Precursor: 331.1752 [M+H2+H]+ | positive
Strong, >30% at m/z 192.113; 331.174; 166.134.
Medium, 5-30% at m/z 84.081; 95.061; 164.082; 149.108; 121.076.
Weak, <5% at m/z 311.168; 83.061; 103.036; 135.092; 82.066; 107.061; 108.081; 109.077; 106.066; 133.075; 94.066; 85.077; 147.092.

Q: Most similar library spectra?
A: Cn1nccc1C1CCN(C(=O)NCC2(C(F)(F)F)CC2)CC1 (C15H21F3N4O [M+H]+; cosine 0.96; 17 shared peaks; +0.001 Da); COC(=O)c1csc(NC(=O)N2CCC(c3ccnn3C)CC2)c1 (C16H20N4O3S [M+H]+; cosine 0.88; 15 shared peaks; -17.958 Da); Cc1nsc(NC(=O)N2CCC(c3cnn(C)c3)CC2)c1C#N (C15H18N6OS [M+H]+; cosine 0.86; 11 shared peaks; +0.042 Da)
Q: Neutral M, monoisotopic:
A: 328.1535
Q: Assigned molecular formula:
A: C17H20N4O3
Q: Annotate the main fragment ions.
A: 192.113 C10H14N3O+, 166.134 C9H16N3+, 164.082 C8H10N3O+, 149.108 C9H13N2+, 95.061 C5H7N2+
Q: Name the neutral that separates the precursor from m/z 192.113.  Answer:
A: C7H9NO2
Q: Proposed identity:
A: 4-[4-(4-methoxypyridin-2-yl)piperazine-1-carbonyl]-1-methyl-1,2-dihydropyridin-2-one
Q: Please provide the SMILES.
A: COc1ccnc(N2CCN(C(=O)c3ccn(C)c(=O)c3)CC2)c1
Q: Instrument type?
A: Bruker timsTOF Pro 2
Q: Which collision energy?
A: 20/40/60 eV combined
Q: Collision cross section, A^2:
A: 179.0
